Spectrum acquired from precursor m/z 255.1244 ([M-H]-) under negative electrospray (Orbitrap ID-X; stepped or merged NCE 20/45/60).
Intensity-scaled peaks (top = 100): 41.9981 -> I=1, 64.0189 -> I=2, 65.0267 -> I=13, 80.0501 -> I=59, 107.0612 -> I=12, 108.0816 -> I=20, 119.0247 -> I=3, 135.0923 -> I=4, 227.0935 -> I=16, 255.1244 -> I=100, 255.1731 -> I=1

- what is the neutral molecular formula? C14H16N4O
- Which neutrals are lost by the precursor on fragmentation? C2H4 (ethylene) to 227.0935
- Suggested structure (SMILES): Cn1ncc(C2CCC2)c1C(=O)Nc1ccncc1
- What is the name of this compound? 4-cyclobutyl-1-methyl-N-(pyridin-4-yl)-1H-pyrazole-5-carboxamide
